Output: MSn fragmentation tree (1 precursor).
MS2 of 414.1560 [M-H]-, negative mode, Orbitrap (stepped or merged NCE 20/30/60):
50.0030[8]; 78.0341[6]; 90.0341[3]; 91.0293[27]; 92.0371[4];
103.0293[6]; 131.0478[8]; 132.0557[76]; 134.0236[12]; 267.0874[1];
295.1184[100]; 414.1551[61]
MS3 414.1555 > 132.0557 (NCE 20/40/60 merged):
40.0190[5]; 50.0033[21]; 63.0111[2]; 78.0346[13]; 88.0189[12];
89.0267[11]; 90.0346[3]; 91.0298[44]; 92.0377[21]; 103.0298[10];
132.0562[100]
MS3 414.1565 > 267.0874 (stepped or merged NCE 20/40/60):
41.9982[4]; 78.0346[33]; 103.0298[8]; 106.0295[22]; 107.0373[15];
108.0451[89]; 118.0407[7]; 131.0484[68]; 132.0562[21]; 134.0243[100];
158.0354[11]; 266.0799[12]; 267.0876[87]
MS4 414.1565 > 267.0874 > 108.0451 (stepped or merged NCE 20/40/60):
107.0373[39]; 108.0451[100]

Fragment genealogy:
C23H20N5O3- -(C16H14N2O3)-> C7H6N3-
C23H20N5O3- -(C9H9NO)-> C14H11N4O2- -(C8H5N3O)-> C6H6NO-
FORMULA: C23H21N5O3
NAME: 3-{[(4-ETHOXYPHENYL)CARBAMOYL]METHYL}-N-PHENYL-[1,2,4]TRIAZOLO[4,3-A]PYRIDINE-6-CARBOXAMIDE
SMILES: CCOc1ccc(NC(=O)Cc2nnc3ccc(C(=O)Nc4ccccc4)cn23)cc1
